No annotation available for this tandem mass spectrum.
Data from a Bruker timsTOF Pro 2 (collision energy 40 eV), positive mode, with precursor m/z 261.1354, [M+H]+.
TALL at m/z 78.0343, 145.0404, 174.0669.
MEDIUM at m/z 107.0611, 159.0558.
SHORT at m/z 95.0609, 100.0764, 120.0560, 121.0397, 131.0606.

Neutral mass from [M+H]+: 261.1354 - 1.0073 = 260.1281 Da.
There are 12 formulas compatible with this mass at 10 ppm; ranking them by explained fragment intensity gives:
C13H16N4O2 +3.1 ppm, 100%
C8H17ClN8 +6.4 ppm, 95%
C8H16F4N4O +8.1 ppm, 27%
C10H17FN4O3 -1.3 ppm, 23%
C11H21N2O3P -3.3 ppm, 23%
Second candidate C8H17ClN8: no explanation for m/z 100.0764. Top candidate C13H16N4O2: C5H10NO+.
Formula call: C13H16N4O2 | +3.1 ppm | RDBE 8
Main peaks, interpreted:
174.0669 C9H8N3O+, loss of C4H9NO
159.0558 C9H7N2O+, loss of C4H10N2O
145.0404 C8H5N2O+, loss of C5H12N2O
95.0609 C5H7N2+, loss of C8H10N2O2
Structural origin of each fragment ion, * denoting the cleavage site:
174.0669 *CNc1cc(=O)n2ccccc2n1
145.0404 *c1cc(=O)n2ccccc2n1
Correct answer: CC(C)NC(=O)CNc1cc(=O)n2ccccc2n1 with formula C13H16N4O2
